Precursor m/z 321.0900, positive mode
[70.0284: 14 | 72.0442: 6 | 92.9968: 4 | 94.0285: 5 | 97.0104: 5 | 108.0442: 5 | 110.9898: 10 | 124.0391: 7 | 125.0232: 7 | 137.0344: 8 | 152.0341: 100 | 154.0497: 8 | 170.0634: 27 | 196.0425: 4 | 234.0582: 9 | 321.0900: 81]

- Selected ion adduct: [M+H]+
- Neutral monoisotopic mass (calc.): 320.0831
- What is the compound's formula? C15H16N2O4S
- Top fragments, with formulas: 170.0634 C8H12NOS+, 154.0497 C7H8NO3+, 152.0341 C7H6NO3+, 137.0344 C6H5N2O2+, 124.0391 C6H6NO2+, 110.9898 C5H3OS+, 72.0442 C3H6NO+, 70.0284 C3H4NO+
- Which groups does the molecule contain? amide; methoxy; pyridine; morpholine; thiophene
- Inferred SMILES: COc1cc(=O)[nH]cc1C(=O)N1CCOC(c2ccsc2)C1
- Which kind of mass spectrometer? Orbitrap ID-X
- Collision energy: NCE 20/30/60 merged
